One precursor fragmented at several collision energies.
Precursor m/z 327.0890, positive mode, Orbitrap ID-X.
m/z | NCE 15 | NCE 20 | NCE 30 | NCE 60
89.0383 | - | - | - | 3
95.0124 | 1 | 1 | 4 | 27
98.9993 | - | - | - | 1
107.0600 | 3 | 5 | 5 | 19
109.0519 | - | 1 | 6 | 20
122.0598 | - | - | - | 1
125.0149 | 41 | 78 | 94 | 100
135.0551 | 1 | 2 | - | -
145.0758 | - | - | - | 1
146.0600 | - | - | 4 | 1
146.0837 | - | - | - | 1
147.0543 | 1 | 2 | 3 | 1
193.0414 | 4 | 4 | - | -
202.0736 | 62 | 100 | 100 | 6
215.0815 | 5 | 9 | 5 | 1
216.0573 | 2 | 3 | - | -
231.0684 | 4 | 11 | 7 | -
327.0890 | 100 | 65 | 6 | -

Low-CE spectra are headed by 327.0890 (C18H16ClN2O2+); high-CE spectra are headed by 125.0149 (C7H6Cl+).
ADDUCT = [M+H]+
FRAGMENTS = 231.0684 C13H12ClN2+; 202.0736 C11H10N2O2+; 125.0149 C7H6Cl+; 107.0600 C6H7N2+; 95.0124 C5H3O2+
FORMULA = C18H15ClN2O2
SMILES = O=C(Nc1ccc(NCc2ccc(Cl)cc2)cc1)c1ccco1
